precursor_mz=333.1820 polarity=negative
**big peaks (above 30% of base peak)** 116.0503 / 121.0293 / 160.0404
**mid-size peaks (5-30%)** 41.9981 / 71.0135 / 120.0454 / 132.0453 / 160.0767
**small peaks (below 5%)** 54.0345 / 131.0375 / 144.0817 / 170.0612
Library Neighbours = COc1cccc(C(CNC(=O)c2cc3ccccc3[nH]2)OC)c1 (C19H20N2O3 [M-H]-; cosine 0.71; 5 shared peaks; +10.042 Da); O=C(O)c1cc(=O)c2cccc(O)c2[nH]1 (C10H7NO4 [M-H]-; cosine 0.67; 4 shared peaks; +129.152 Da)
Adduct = [M-H]-
Candidate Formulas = C18H26N2O4 (+0.1 ppm), C18H32ClFS (-1.4 ppm), C11H26N8O2S (-2.0 ppm), C19H27FN2S (+4.1 ppm), C11H23FN8O3 (+4.7 ppm); 14 CHNOPSFCl formulas within 5 ppm
Formula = C18H26N2O4
Fragments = 170.0612 C11H8NO-; 160.0767 C10H10NO-; 160.0404 C9H6NO2-; 132.0453 C8H6NO-; 120.0454 C7H6NO-; 116.0503 C8H6N-; 71.0135 C3H3O2-; 41.9981 CNO-
Class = Amino acids, peptides, and analogues
Name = proglumide
Smiles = CCCN(CCC)C(=O)C(CCC(=O)O)NC(=O)c1ccccc1
Instrument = Orbitrap ID-X
Collision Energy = NCE 60%
